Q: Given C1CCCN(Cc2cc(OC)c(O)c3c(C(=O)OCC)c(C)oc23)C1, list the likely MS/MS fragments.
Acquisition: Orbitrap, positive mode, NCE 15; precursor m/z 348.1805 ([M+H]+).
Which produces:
Major, above 30% of base peak: 263.0914
Moderate, 5-30%: 86.0962, 235.0601
